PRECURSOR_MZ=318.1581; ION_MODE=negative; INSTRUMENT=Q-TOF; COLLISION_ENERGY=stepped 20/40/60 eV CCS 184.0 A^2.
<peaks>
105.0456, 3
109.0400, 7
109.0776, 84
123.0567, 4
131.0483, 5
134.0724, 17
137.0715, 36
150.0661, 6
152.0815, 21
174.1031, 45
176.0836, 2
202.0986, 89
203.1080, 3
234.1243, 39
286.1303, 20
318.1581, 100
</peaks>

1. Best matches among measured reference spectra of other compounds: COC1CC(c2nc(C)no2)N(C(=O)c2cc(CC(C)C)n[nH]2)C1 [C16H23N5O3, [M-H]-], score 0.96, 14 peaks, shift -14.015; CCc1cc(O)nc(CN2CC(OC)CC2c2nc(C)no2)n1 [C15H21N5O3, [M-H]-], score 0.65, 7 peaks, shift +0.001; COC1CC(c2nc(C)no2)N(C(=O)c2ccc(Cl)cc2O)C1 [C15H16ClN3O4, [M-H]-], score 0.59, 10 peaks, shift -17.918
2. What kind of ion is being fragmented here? [M-H]-
3. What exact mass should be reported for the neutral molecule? 319.1644
4. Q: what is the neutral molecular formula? C15H21N5O3
5. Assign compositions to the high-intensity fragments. 286.1303 C14H16N5O2-, 234.1243 C12H16N3O2-, 202.0986 C11H12N3O-, 174.1031 C10H12N3-, 152.0815 C7H10N3O-, 137.0715 C7H9N2O-, 134.0724 C7H8N3-, 109.0776 C6H9N2-
6. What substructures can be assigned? amide; methoxy; pyrrolidine; pyrazole
7. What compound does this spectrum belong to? 5-[(2R,4R)-4-methoxy-1-[5-(propan-2-yl)-1H-pyrazole-3-carbonyl]pyrrolidin-2-yl]-3-methyl-1,2,4-oxadiazole
8. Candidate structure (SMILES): COC1CC(c2nc(C)no2)N(C(=O)c2cc(C(C)C)[nH]n2)C1
